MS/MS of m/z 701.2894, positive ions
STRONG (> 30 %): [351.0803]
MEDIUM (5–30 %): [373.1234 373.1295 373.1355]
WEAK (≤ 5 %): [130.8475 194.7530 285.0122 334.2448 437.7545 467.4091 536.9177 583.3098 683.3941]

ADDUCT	[2M+H]+
FORMULA	C16H22N4O3S
PRECURSOR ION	C32H45N8O6S2+
INSTRUMENT	Bruker timsTOF Pro 2
COLLISION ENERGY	20/40/60 eV combined
CCS	260.2
